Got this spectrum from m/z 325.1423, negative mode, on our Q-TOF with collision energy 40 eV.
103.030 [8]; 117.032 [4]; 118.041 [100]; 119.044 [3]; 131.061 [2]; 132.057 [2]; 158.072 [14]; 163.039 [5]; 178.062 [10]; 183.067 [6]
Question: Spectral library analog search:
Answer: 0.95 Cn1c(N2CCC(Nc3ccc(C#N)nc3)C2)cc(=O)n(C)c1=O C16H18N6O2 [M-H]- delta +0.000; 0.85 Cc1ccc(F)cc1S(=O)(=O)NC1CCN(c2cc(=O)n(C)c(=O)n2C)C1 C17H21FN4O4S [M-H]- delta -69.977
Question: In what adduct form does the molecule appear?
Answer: [M-H]-
Question: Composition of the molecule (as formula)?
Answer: C16H18N6O2
Question: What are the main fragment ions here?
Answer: 178.062 C8H8N3O2-, 158.072 C9H8N3-, 118.041 C6H4N3-, 103.030 C6H3N2-
Question: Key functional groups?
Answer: nitrile, pyridine, pyrrolidine, pyrimidine
Question: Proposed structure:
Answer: c1cc(NC2CCN(c3cc(=O)n(C)c(=O)n3C)C2)cc(C#N)n1
